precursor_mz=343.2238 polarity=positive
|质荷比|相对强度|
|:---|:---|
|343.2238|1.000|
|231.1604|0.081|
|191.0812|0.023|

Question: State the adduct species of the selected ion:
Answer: [M+H]+
Question: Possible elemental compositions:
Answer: C18H26N6O (-0.8 ppm), C10H30N8O3S (+1.1 ppm), C13H26F4N6 (+3.0 ppm), C15H32F2N2O2S (+3.7 ppm), C15H27FN6O2 (-4.2 ppm); 12 CHNOPSFCl formulas within 5 ppm
Question: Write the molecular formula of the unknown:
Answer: C18H26N6O
Question: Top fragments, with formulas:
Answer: 231.1604 C13H19N4+
Question: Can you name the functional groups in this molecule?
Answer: tertiary amine; piperazine; pyrimidine
Question: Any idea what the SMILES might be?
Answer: Cc1nc2c(c(N3CCN(Cc4nc(C(C)C)no4)CC3)n1)CCC2
Question: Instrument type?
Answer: Orbitrap ID-X
Question: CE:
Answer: NCE 20
